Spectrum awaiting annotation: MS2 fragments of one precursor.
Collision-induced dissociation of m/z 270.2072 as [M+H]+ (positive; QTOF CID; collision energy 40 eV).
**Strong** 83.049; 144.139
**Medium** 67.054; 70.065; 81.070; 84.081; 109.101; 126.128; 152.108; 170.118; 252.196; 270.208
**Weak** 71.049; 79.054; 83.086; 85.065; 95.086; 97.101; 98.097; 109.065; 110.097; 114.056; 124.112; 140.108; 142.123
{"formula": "C15H27NO3", "smiles": "N1(C(=O)CC2CCOCC2)CCC(CO)(C(C)C)C1"}
